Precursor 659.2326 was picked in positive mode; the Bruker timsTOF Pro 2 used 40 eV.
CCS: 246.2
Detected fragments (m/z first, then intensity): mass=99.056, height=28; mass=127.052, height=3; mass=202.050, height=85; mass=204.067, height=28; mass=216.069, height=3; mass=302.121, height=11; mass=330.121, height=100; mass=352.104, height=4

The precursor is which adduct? [2M+H]+
Elemental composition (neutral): C15H15N5O4
Substructures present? amide; lactam; benzene ring; piperazine
Structural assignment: O=C1CN(C(=O)c2cn(-c3ccc4c(c3)OCCO4)nn2)CCN1
